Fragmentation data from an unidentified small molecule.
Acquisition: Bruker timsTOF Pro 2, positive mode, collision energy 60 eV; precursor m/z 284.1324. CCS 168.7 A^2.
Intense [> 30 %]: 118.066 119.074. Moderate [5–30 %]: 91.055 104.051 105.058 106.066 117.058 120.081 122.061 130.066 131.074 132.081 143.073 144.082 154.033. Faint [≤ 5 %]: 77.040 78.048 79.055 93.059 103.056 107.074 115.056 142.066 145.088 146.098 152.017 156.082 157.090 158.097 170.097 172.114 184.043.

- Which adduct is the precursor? [M+H]+
- Which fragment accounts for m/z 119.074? C8H9N+
- Interpret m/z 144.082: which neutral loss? C4H12O3S
- Formula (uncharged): C14H21NO3S
- 2D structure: CCS(=O)(=O)c1ccc(N(C)CC2CCOC2)cc1
